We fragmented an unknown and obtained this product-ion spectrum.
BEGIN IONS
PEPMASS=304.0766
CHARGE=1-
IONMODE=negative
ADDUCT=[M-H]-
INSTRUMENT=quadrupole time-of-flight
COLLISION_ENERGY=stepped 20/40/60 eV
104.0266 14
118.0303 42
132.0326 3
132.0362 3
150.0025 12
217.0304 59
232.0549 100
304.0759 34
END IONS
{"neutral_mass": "305.0834", "precursor_ion": "C14H14N3O3S-", "formula": "C14H15N3O3S", "rdbe": "9", "groups": "carboxylic acid, methoxy, aniline nitrogen, benzene ring, pyrrolidine", "smiles": "COc1ccc(-c2nnc(N3CCCC3C(=O)O)s2)cc1"}
